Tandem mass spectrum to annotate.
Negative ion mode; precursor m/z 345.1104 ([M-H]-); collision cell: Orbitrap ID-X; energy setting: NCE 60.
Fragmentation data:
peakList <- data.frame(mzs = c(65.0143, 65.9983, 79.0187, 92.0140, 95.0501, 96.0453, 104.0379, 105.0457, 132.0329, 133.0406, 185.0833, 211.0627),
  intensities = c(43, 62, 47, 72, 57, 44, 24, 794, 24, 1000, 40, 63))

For [M-H]- the neutral molecule weighs 345.1104 + 1.0073 = 346.1177.
Within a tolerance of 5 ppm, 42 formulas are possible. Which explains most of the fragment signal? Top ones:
C14H19FN2O7 +0.1 ppm, 100%
C18H14N6O2 -0.4 ppm, 100%
C10H18N8O4S +1.5 ppm, 100%
Result: C18H14N6O2 (-0.4 ppm, RDBE 15). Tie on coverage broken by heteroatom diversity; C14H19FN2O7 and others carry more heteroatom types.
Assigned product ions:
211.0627 C11H7N4O-, loss of C7H6N2O
185.0833 C10H9N4-, loss of C8H4N2O2
133.0406 C7H5N2O-, loss of C11H8N4O
105.0457 C6H5N2-, loss of C12H8N4O2
65.0143 C3HN2-, loss of C15H12N4O2
Bond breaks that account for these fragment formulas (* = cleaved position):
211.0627 *C(=O)Nc1ccc(Nc2ncccn2)cc1
185.0833 *Nc1ccc(Nc2ncccn2)cc1
133.0406 *c1cn[nH]c1-c1ccco1
105.0457 *Nc1ccc(N*)cc1
Our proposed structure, O=C(Nc1ccc(Nc2ncccn2)cc1)c1cn[nH]c1-c1ccco1, matches the formula C18H14N6O2.
